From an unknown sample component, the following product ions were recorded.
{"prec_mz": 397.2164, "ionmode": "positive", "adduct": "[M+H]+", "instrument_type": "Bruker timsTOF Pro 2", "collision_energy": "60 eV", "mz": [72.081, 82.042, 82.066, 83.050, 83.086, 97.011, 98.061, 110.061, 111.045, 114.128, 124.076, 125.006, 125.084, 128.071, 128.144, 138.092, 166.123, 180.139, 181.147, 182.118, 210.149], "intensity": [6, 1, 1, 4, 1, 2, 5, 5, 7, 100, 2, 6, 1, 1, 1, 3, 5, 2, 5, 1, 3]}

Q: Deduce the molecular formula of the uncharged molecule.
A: C20H32N2O4S
Q: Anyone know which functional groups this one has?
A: amide, tertiary amine, benzene ring
Q: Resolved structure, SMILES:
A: CC(C)CC(CNC(=O)C1(S(=O)(=O)c2ccccc2)CCOCC1)N(C)C
